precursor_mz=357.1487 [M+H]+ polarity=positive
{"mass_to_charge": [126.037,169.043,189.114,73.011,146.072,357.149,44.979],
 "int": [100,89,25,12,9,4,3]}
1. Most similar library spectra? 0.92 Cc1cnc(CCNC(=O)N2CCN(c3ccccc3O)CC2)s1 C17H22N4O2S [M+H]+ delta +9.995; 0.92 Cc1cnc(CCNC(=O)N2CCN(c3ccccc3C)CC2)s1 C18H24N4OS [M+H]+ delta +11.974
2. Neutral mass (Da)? 356.1419
3. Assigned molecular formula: C17H20N6OS
4. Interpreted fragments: 189.114 C10H13N4+; 169.043 C7H9N2OS+; 126.037 C6H8NS+
5. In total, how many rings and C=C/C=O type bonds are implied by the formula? 11
6. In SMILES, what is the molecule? Cc1csc(C(C)NC(=O)N2CCN(c3ccc(C#N)cn3)CC2)n1
7. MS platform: Orbitrap ID-X
8. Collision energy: NCE 15/20/60 merged
